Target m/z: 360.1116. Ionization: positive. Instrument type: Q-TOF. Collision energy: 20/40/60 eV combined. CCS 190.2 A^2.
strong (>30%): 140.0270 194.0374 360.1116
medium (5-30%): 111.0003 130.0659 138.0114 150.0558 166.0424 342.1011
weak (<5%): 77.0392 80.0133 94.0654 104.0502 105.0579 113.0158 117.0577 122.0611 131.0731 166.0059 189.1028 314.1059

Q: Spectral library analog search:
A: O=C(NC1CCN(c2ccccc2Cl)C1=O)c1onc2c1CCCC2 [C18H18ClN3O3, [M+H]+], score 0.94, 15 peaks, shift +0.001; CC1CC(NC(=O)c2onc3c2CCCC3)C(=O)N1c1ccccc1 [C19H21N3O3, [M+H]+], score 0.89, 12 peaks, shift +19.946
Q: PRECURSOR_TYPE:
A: [M+H]+
Q: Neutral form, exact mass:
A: 359.1037
Q: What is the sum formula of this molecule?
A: C18H18ClN3O3
Q: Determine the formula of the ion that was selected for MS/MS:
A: C18H19ClN3O3+
Q: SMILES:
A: O=C(NC1CCN(c2ccc(Cl)cc2)C1=O)c1onc2c1CCCC2
